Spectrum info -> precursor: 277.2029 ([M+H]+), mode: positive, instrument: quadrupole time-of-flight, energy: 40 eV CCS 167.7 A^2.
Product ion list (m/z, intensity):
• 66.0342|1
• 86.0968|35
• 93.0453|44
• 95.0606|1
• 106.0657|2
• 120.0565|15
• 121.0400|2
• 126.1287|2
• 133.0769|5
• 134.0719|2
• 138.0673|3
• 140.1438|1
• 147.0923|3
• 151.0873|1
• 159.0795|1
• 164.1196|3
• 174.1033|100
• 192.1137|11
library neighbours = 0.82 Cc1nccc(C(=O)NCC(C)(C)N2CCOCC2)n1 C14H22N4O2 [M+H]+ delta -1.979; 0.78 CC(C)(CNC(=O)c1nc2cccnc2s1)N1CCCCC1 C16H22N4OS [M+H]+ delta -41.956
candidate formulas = C15H24N4O (+2.2 ppm), C14H28O5 (+7.1 ppm), C12H28N4OS (-10.0 ppm); 8 CHNOPSFCl formulas within 10 ppm
formula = C15H24N4O
precursor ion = C15H25N4O+
neutral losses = C5H11N (piperidine) to 192.1137
smiles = Cc1nccc(C(=O)NCC(C)(C)N2CCCCC2)n1
